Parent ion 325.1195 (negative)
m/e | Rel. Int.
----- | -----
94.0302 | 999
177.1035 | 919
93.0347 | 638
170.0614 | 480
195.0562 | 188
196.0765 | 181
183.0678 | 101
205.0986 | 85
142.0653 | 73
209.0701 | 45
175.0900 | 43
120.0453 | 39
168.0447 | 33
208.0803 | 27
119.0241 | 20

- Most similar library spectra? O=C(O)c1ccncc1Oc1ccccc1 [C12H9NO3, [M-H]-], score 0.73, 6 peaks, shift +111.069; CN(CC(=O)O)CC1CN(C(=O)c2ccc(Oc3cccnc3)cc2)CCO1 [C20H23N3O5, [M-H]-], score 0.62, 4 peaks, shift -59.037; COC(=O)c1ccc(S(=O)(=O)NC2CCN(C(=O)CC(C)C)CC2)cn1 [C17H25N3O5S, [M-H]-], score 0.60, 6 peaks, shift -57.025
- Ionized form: [M-H]-
- Formula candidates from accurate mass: C18H18N2O4 (+0.4 ppm), C9H23N6O3PS (-6.8 ppm), C13H21ClF6 (+9.7 ppm); 58 CHNOPSFCl formulas within 10 ppm
- Elemental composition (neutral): C18H18N2O4
- Determine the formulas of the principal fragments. 209.0701 C13H9N2O-; 205.0986 C11H13N2O2-; 195.0562 C12H7N2O-; 177.1035 C10H13N2O-; 170.0614 C11H8NO-; 142.0653 C10H8N-; 94.0302 C5H4NO-; 93.0347 C6H5O-
- Identity: 1-(4-phenoxypyridine-2-carbonyl)piperidine-2-carboxylic acid
- Structure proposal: O=C(O)C1CCCCN1C(=O)c1cc(Oc2ccccc2)ccn1
- Which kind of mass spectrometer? Bruker timsTOF Pro 2
- Which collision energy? 60 eV
- Collision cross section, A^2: 175.8
